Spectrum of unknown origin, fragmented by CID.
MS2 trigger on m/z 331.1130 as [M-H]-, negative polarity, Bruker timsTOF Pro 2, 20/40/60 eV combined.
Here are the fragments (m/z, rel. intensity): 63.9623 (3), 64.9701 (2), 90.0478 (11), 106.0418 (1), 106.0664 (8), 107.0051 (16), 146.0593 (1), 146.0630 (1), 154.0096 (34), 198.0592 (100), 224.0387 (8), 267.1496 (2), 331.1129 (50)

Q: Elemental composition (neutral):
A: C17H20N2O3S
Q: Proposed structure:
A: CCNS(=O)(=O)c1ccc(CC(=O)Nc2ccccc2C)cc1
Q: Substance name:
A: 2-[4-(ethylsulfamoyl)phenyl]-N-(2-methylphenyl)acetamide
